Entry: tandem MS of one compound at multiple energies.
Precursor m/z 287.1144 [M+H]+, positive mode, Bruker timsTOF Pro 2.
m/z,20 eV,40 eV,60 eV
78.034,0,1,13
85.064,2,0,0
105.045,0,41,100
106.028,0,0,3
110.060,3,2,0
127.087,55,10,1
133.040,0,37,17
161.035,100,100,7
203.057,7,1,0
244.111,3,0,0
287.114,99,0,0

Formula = C14H14N4O3
Smiles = O=c1[nH]c2cccc(-c3nc(C4CCCOC4)no3)c2[nH]1
